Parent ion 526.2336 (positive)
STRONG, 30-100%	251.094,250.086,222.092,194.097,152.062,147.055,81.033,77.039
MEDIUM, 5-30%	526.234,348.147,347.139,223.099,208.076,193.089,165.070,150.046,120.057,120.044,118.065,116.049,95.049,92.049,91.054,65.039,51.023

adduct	[M+H]+
formula	C31H31N3O5
precursor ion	C31H32N3O5+
class	Organoheterocyclic compounds > Diazanaphthalenes > Benzodiazines
smiles	COc1ccc(C2Nc3ccccc3C(=O)N2Cc2ccco2)cc1COc1c(C)cc(NC(C)=O)cc1C
instrument	Orbitrap ID-X, MSn scans merged into one pseudo-MS2
collision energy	merged NCE 20/30/40/60
